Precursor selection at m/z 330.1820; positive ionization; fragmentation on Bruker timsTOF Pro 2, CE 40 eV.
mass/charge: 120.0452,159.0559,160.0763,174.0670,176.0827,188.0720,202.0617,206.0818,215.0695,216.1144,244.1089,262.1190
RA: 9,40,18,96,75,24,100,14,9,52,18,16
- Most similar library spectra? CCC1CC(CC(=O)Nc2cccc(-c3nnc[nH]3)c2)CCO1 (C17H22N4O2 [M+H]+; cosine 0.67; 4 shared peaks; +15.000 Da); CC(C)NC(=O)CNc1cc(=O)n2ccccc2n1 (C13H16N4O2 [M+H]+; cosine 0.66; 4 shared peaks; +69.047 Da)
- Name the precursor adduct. [M+H]+
- Anyone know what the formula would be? C18H23N3O3
- Determine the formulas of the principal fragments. 244.1089 C13H14N3O2+; 216.1144 C12H14N3O+; 202.0617 C10H8N3O2+; 188.0720 C11H10NO2+; 176.0827 C9H10N3O+; 174.0670 C9H8N3O+; 160.0763 C10H10NO+; 159.0559 C9H7N2O+
- Groups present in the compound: amide, benzene ring
- Name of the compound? 2-(cyclopentyloxy)-N-[3-(5-methyl-1,3,4-oxadiazol-2-yl)phenyl]butanamide
- Candidate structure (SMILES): n1nc(C)oc1-c1cccc(NC(=O)C(CC)OC2CCCC2)c1
